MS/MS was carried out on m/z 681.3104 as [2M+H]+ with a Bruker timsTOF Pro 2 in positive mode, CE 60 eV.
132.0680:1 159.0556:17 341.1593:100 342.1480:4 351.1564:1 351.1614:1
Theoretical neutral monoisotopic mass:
340.1511
Which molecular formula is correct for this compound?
C16H19F3N4O
Output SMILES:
CC(N1CCN(C(=O)c2ccc3c(c2)ncn3C)CC1)C(F)(F)F
